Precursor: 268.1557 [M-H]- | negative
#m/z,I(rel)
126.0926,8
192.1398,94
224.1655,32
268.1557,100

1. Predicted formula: C14H23NO4
2. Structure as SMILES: COCC1(C(=O)O)CCN(C(=O)C2(C)CCCC2)C1
3. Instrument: Bruker timsTOF Pro 2
4. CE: 20/40/60 eV combined
5. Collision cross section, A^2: 168.3
